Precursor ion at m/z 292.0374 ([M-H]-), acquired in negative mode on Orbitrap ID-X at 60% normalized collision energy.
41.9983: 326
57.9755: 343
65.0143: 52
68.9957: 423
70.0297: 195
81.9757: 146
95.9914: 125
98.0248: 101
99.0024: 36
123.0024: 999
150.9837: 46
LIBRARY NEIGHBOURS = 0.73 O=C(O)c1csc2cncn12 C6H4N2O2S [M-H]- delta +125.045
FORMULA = C10H10F3N3O2S
FRAGMENTS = 123.0024 C5H3N2S-; 68.9957 CF3-; 41.9983 CNO-
GROUPS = amide; alcohol; imidazole; thiazole; trifluoromethyl
SMILES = CC(O)(CNC(=O)c1csc2cncn12)C(F)(F)F
